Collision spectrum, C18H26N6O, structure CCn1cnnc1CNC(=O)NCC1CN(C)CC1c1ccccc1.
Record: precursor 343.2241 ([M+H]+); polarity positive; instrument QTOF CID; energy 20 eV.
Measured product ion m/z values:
+++ (30-100%): 127.098 [C5H11N4+], 191.155 [C12H19N2+], 217.134 [C13H17N2O+], 343.225 [C18H27N6O+]
++ (5-30%): 153.078 [C6H9N4O+], 172.112 [C12H14N+]
CCS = 181.7
